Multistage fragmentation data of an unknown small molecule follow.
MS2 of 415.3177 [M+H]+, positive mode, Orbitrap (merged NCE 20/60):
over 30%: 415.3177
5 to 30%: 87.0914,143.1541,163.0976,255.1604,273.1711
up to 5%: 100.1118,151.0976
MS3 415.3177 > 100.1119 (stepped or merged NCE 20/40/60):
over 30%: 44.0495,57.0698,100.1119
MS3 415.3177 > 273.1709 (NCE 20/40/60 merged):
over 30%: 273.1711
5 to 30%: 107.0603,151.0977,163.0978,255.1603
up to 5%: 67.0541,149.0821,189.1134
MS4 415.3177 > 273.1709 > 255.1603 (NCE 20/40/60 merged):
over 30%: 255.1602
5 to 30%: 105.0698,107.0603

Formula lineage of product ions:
C23H39N6O+ -(C17H25N5O)-> C6H14N+
C23H39N6O+ -(C8H18N2)-> C15H21N4O+ -(H2O)-> C15H19N4+
Q: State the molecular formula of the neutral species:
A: C23H38N6O
Q: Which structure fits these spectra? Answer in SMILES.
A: n1cnc(NC2CC2)cc1N1CCC(CCC(=O)N2CCN(CC(C)C)CC2)CC1
